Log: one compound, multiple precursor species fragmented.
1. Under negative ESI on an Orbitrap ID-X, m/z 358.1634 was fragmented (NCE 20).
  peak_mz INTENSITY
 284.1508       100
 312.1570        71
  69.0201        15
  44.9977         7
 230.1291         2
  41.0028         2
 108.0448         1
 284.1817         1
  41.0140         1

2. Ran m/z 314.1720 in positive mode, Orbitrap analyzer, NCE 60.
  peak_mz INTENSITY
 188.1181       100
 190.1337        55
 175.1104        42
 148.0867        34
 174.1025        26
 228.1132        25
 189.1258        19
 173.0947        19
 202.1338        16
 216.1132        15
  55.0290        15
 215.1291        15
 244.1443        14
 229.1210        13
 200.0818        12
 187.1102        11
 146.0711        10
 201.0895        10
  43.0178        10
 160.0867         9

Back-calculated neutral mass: 313.1652 from 358.1634 as [M+HCOO]-, 313.1647 from 314.1720 as [M+H]+.
Formula: C15H19N7O
Fragments: from the [M+HCOO]- precursor, 312.1570 C15H18N7O-, 69.0201 CHN4-
Smiles: CC(C)c1nc2cc(NC(=O)CCn3cnnn3)ccc2n1C
